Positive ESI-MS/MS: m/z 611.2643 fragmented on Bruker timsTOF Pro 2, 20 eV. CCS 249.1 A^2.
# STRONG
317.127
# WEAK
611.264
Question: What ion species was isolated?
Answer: [2M+Na]+
Question: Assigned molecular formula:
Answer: C18H18N2O2
